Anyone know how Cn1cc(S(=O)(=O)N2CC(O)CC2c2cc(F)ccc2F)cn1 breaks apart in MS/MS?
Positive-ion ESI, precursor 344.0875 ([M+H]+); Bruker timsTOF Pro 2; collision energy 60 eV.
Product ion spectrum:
mz,intensity,formula
180.0624,20,C10H8F2N+
160.0557,15,C10H7FN+
154.0468,24,C8H6F2N+
145.0454,14,C10H6F+
145.0069,57,C4H5N2O2S+
133.0451,52,C9H6F+
127.0358,24,C7H5F2+
101.0390,18,C8H5+
97.0405,21,
83.0607,38,C4H7N2+
82.0531,100,C4H6N2+
81.0454,77,
